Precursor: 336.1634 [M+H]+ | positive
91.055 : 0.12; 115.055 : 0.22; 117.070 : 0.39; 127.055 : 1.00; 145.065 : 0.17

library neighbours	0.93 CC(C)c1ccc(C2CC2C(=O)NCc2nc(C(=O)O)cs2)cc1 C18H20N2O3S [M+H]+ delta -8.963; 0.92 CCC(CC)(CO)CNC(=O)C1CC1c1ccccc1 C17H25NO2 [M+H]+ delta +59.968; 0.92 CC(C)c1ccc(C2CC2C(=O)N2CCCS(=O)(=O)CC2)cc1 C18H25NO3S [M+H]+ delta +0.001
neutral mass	335.1555
formula	C18H25NO3S
fragments	145.065 C10H9O+; 127.055 C10H7+; 117.070 C9H9+; 115.055 C9H7+; 91.055 C7H7+
smiles	c1cc(C2CC2C(=O)NCC2CCS(=O)(=O)C2)ccc1C(C)C
instrument	Bruker timsTOF Pro 2
collision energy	60 eV
ccs	191.0
